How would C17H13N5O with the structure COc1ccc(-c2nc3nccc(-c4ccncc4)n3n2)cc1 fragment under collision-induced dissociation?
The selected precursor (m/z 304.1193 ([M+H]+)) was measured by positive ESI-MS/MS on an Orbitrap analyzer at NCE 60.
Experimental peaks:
#|mz|RelativeIntensity %|Annotation
1|156.0556|100|
2|261.1013|79|
3|157.0636|71|
4|289.0963|68|C16H11N5O+
5|304.1197|26|C17H14N5O+
6|130.0525|16|
7|122.0600|15|
8|174.0664|11|
9|108.0569|10|C7H8O+
10|161.0710|7|
11|288.0888|7|C16H10N5O+
12|183.0667|6|C10H7N4+
13|260.0934|6|C15H10N5+
14|234.0905|5|
15|95.0491|5|C6H7O+
16|104.0495|3|
17|262.0856|3|
18|129.0449|3|
19|133.0396|3|
